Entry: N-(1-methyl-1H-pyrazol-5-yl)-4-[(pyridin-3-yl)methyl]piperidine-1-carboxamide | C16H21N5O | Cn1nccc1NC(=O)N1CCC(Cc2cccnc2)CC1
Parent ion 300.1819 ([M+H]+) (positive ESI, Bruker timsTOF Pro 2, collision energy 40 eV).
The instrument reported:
over 30%: 124.051 [C5H6N3O+] | 5 to 30%: 92.050 [C6H6N+]	134.097 [C9H12N+]	160.113 [C11H14N+]	177.139 [C11H17N2+]	203.118 [C12H15N2O+] | up to 5%: 96.056 [C4H6N3+]	132.081 [C9H10N+]
